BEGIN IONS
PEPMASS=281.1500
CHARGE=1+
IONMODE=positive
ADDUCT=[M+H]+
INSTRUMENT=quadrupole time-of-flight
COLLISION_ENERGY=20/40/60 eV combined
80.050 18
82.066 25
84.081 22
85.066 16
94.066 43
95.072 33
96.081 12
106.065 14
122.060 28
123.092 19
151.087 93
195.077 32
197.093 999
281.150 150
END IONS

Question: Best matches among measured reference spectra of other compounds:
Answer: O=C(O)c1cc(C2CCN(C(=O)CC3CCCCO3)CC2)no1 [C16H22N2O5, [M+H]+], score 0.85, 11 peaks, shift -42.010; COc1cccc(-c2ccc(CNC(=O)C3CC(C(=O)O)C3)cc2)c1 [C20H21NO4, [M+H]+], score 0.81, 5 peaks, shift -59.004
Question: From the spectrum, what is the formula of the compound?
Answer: C14H20N2O4
Question: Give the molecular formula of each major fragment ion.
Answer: 197.093 C9H13N2O3+; 195.077 C9H11N2O3+; 151.087 C8H11N2O+; 95.072 C6H9N+; 94.066 C6H8N+
Question: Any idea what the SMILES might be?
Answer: CCCCC(=O)N1CCC(c2cc(C(=O)O)on2)CC1
Question: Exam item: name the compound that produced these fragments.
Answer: 3-(1-pentanoylpiperidin-4-yl)-1,2-oxazole-5-carboxylic acid
